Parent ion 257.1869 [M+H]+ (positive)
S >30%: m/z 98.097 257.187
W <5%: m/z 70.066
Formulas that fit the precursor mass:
C13H24N2O3 (+3.6 ppm), C11H21FN6 (-6.0 ppm), C13H24F4 (-7.0 ppm)
What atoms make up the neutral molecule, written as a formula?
C13H24N2O3
What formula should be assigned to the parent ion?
C13H25N2O3+
Assigned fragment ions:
98.097 C6H12N+
Structural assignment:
CCN(CC(=O)N1CC(OC)CC1CO)C1CC1
MS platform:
Bruker timsTOF Pro 2
Collision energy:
20/40/60 eV combined
Collision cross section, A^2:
156.6
